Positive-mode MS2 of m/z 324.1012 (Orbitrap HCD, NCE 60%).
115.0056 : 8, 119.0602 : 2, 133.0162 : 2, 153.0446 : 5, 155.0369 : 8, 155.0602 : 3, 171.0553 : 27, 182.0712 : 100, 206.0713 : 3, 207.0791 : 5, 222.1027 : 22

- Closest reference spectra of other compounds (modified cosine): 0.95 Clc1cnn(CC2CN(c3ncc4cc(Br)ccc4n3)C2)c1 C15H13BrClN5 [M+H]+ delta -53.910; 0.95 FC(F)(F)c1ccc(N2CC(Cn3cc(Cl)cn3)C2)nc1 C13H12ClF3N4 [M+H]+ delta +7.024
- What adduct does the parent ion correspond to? [M+H]+
- Deduce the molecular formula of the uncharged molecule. C17H14ClN5
- Main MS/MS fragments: 222.1027 C14H12N3+; 182.0712 C11H8N3+; 171.0553 C7H10ClN3+
- Best-matching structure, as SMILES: N#Cc1cc(N2CC(Cn3cc(Cl)cn3)C2)nc2ccccc12
- What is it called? 2-{3-[(4-chloro-1H-pyrazol-1-yl)methyl]azetidin-1-yl}quinoline-4-carbonitrile
